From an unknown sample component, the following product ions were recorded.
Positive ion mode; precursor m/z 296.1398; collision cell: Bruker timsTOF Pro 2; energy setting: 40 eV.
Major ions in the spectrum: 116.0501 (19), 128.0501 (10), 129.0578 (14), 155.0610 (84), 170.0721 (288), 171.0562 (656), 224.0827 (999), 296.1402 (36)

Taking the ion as [M+H]+, the neutral mass is 296.1398 - 1.0073 = 295.1325 Da.
Note: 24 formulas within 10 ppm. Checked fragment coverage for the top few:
C10H17N9S -0.8 ppm, 100%
C17H17N3O2 +1.5 ppm, 100%
C15H22NO3P -4.1 ppm, 100%
C16H22ClNO2 -4.7 ppm, 100%
Equal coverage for C17H17N3O2 and C10H17N9S in the MS/MS; the formula we report is C17H17N3O2 (+1.5 ppm, RDBE 11).
Product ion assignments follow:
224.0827 C13H10N3O+, loss of C4H8O
170.0721 C10H8N3+, loss of C7H10O2
Structure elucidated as CCOC1CC(c2nc(-c3ccc4ncccc4c3)no2)C1; its formula is C17H17N3O2.
Configuration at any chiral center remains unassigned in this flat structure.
